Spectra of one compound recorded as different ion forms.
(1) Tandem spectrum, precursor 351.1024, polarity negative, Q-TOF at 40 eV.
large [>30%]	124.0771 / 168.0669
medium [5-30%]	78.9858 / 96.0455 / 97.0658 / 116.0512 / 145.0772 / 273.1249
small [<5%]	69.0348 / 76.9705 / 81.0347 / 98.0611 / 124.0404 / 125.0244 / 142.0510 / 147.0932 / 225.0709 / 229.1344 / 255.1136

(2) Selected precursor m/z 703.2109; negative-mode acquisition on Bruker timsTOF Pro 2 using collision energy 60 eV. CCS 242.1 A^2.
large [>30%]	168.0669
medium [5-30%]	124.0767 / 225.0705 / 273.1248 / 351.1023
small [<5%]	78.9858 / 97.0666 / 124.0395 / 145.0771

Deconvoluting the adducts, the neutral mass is 352.1097 from 351.1024 as [M-H]-; 352.1091 from 703.2109 as [2M-H]-.
Formula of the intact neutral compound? C16H20N2O5S. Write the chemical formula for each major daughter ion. from the [M-H]- precursor, 168.0669 C8H10NO3-; 145.0772 C9H9N2-; 124.0771 C7H10NO-; 97.0658 C6H9O-; 96.0455 C5H6NO-. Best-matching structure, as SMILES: CS(=O)(=O)N1CCN(C(=O)C2CC(C(=O)O)C2)Cc2ccccc21.
